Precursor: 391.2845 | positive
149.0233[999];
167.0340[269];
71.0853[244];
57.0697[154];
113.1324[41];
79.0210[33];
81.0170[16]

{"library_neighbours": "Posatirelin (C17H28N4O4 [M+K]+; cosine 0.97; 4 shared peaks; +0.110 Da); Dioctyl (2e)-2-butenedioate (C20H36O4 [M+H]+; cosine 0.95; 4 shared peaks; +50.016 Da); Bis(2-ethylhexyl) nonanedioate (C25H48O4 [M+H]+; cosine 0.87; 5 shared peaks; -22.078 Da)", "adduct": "[M+H]+", "candidate_formulas": "C24H38O4 (+0.5 ppm), C18H39N4O3P (+3.2 ppm), C12H33F3N10O (-4.8 ppm); 13 CHNOPSFCl formulas within 5 ppm", "formula": "C24H38O4", "diagnostic_ions": "57.0697 = butyl cation", "rdbe": "6", "class": "Benzene and substituted derivatives", "smiles": "CCCCCCCCOC(=O)c1ccccc1C(=O)OCCCCCCCC", "name": "Dioctyl phthalate", "instrument": "Orbitrap ID-X", "collision_energy": "NCE 20%"}
